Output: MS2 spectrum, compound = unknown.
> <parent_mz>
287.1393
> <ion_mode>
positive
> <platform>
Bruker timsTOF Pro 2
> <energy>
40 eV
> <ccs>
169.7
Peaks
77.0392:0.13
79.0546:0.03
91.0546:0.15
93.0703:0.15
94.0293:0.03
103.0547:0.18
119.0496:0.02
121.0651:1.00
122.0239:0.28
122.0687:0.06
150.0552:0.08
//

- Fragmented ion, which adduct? [M+H]+
- State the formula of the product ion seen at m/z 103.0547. C8H7+
- Formula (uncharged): C16H18N2O3
- Connectivity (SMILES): CCOc1ncccc1C(=O)NC1CCCc2occc21
